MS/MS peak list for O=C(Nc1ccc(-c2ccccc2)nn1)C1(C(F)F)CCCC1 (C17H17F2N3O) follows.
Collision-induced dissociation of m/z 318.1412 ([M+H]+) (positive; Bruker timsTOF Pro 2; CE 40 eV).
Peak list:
     peak_mz            I          ion
      77.039           14        C6H5+
      79.054           26        C6H7+
      99.061          100       C6H8F+
     119.067            4      C6H9F2+
     155.061           11     C10H7N2+
     172.087            6    C10H10N3+
     173.072           14    C10H9N2O+
     182.072            4     C11H8N3+
     198.067           48    C11H8N3O+
     202.078            3    C11H9FN3+
     222.103            7    C14H12N3+
     250.134            8    C16H16N3+
     270.140            2   C16H17FN3+
     300.131            2  C17H16F2N3+
     318.141            8 C17H18F2N3O+
